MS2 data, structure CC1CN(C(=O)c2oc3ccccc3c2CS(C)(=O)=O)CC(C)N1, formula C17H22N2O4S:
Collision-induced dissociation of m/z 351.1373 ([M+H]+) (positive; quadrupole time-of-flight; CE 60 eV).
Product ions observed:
77.0392:9 C6H5+, 97.0769:31 C5H9N2+,
103.0551:42 C8H7+, 111.0924:24 C6H11N2+,
112.1005:22 C6H12N2+, 115.0550:8 C9H7+,
131.0500:12 C9H7O+, 159.0449:100 C10H7O2+
Collision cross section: 176.0
